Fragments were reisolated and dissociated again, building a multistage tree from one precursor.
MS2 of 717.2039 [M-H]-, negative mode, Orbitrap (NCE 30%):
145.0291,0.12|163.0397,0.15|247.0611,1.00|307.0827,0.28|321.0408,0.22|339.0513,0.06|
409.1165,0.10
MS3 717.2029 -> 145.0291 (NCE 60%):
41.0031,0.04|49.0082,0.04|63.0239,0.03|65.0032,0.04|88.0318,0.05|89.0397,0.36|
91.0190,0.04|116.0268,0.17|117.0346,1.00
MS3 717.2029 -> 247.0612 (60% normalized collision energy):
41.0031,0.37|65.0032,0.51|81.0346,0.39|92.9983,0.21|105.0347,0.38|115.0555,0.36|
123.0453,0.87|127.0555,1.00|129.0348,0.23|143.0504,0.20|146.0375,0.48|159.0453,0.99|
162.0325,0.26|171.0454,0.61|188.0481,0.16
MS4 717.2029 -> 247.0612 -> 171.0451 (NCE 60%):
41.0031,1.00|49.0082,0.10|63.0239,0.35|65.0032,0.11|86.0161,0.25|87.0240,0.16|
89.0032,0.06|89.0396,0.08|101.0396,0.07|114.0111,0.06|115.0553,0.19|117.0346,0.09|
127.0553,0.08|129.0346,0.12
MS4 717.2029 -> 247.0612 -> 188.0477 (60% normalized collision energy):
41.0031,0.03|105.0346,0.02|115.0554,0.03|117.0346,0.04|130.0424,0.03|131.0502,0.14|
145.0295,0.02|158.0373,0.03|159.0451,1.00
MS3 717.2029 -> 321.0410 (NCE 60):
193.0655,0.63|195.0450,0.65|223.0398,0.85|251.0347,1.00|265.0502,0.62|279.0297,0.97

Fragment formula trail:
C34H37O17- -(C25H32O15)-> C9H5O2-
C34H37O17- -(C21H26O12)-> C13H11O5- -(C2H4O3)-> C11H7O2-
C34H37O17- -(C21H26O12)-> C13H11O5- -(C2H3O2)-> C11H8O3-
Formula	C34H38O17
Class	Organooxygen compounds
Smiles	COc1cc(-c2c(C)cc(OC3OC(CO)C(O)C(O)C3O)cc2OC2OC(CO)C(O)C(O)C2OC(=O)C=Cc2ccc(O)cc2)oc(=O)c1
Name	Aloenin B
